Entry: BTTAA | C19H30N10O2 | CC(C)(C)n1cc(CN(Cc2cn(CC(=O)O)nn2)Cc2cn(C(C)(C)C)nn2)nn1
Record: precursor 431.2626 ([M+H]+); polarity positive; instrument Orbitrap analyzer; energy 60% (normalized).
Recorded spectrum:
**big peaks, >30%** 54.0337, 55.0177, 56.0493, 57.0697, 80.0492, 83.0601, 107.0602
**mid-size peaks, 5-30%** 95.0601
